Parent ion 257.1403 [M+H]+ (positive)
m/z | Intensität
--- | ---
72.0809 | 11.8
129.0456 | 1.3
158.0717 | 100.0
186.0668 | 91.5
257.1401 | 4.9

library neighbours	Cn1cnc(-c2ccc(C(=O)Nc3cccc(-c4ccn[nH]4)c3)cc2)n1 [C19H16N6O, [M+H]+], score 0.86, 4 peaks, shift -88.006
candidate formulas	C14H16N4O (+2.4 ppm), C12H21N2O2P (-4.1 ppm), C7H13FN10 (+8.4 ppm), C11H22F2O2S (+8.5 ppm); 14 CHNOPSFCl formulas within 10 ppm
formula	C14H16N4O
precursor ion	C14H17N4O+
fragments	186.0668 C10H8N3O+; 158.0717 C9H8N3+; 72.0809 C4H10N+
smiles	O=C(CNc1cnc2ccccc2n1)N1CCCC1
instrument	Bruker timsTOF Pro 2
collision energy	20 eV
ccs	159.4
